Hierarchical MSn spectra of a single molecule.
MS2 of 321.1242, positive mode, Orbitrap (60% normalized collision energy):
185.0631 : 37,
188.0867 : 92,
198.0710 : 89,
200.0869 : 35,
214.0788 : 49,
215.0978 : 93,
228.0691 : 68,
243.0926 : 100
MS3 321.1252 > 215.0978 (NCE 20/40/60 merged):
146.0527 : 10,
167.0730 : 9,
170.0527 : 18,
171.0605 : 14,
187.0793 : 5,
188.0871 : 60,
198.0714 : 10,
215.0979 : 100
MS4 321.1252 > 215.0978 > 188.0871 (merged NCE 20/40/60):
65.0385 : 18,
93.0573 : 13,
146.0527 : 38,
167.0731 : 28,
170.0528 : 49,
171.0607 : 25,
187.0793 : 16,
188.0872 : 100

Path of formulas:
C16H18FN2O4+ -(C3H6O4)-> C13H12FN2+ -(CHN)-> C12H11FN+
Question: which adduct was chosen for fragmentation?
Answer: [M+H]+
Question: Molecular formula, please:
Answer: C16H17FN2O4
Question: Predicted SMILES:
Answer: COC(=O)C1C(c2cccc(F)c2)c2c([nH][nH]c2=O)CC1(C)O
